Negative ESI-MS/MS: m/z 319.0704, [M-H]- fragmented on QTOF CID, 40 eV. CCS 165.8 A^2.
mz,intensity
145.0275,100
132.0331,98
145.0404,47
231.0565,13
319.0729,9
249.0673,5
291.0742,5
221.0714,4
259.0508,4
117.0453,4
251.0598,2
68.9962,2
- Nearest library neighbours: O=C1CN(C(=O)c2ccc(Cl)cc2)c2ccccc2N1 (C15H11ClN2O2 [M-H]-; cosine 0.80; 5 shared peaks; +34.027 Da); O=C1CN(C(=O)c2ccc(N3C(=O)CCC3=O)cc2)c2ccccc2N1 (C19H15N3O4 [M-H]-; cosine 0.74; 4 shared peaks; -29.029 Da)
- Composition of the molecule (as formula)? C16H11F3N2O2
- Give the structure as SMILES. C(=O)(c1ccccc1C(F)(F)F)N1CC(=O)Nc2ccccc21
